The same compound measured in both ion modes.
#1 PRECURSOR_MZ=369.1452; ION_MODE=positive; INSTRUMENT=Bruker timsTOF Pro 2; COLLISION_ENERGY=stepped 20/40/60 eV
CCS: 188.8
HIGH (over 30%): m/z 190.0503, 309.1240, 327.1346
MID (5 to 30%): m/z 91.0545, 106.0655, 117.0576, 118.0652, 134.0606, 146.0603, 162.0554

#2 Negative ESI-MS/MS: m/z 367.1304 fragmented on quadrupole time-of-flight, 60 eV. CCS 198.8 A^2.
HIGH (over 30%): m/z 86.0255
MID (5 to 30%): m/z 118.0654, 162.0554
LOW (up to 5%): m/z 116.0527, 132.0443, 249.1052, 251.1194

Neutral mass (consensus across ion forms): 368.1379 from 369.1452 as [M+H]+, 368.1377 from 367.1304 as [M-H]-
{"formula": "C20H20N2O5", "fragments": "from the [M-H]- precursor, 162.0554 C9H8NO2-; 118.0654 C8H8N-; 86.0255 C3H4NO2-", "smiles": "CC(=O)OCCc1cccc(NC(=O)c2cccc(N3CCOC3=O)c2)c1"}
